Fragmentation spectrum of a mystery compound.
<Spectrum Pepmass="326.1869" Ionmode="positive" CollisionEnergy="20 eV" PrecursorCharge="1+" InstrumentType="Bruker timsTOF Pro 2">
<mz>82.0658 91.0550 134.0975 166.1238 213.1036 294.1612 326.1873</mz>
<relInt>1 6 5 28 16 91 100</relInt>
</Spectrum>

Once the [M+H]+ adduct is accounted for, M = 326.1869 - 1.0073 = 325.1796 Da.
Even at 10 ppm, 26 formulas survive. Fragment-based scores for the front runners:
C10H25FN7O2P +1.5 ppm, 92%
C16H24FN3O3 -1.7 ppm, 89%
C19H23N3O2 +1.8 ppm, 100%
C9H21F2N9O2 +3.1 ppm, 92%
C12H20FN9O +6.6 ppm, 100%
Parsimony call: C19H23N3O2 (+1.8 ppm, RDBE 10) beats C12H20FN9O, which covers the fragments equally but needs more heteroatom kinds.
Fragment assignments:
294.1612 C18H20N3O+, loss of methanol (CH4O)
213.1036 C13H13N2O+, loss of C6H11NO
166.1238 C10H16NO+, loss of C9H8N2O
134.0975 C9H12N+, loss of C10H12N2O2
91.0550 C7H7+, loss of C12H17N3O2; benzyl/tropylium
Observed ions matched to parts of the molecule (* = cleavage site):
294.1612 *C1(c2nc(Cc3ccccc3)no2)CCN(CC#CC)CC1
166.1238 *C1(OC)CCN(CC#CC)CC1
134.0975 *C1(*)CCN(CC#CC)CC1
91.0550 *Cc1ccccc1
In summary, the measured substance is CC#CCN1CCC(OC)(c2nc(Cc3ccccc3)no2)CC1, of composition C19H23N3O2.
